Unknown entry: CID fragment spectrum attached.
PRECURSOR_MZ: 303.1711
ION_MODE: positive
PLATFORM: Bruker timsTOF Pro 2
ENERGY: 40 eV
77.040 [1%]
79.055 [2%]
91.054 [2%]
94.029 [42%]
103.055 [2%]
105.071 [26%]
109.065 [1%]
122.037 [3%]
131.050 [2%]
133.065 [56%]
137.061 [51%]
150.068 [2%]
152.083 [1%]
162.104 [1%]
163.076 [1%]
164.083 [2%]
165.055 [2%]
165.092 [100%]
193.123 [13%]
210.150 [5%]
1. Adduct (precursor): [M+H]+
2. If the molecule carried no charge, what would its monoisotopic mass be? 302.1630
3. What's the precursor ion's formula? C17H23N2O3+
4. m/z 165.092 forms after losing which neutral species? C7H10N2O
5. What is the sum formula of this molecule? C17H22N2O3
6. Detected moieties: amide, methoxy, benzene ring
7. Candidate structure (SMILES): CCOc1cc(CCCNC(=O)c2ccc[nH]2)ccc1OC
